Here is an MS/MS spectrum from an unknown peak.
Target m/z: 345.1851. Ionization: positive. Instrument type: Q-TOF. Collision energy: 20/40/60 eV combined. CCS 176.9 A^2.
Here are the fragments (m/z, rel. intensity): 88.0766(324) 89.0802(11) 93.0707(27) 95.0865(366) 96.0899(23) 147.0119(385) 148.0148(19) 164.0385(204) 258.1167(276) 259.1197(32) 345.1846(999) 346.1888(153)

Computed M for [M+H]+: 345.1851 - 1.0073 = 344.1778
formula_candidates=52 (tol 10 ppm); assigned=C16H28N2O4S; error=+2.5 ppm; rdbe=4
How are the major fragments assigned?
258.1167 C12H20NO3S+, loss of morpholine (C4H9NO)
164.0385 C5H10NO3S+, loss of C11H19NO
147.0119 C5H7O3S+, loss of C11H22N2O
95.0865 C7H11+, loss of C9H18N2O4S
88.0766 C4H10NO+, loss of C12H19NO3S
Annotated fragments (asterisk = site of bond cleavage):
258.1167 *C1(CNC(=O)C2(S(C)(=O)=O)CC2)CCCCC1
164.0385 *NC(=O)C1(S(C)(=O)=O)CC1
147.0119 *C(=O)C1(S(C)(=O)=O)CC1
95.0865 *CC1(*)CCCCC1
The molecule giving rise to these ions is O=S(C)(=O)C1(C(=O)NCC2(N3CCOCC3)CCCCC2)CC1 (C16H28N2O4S).
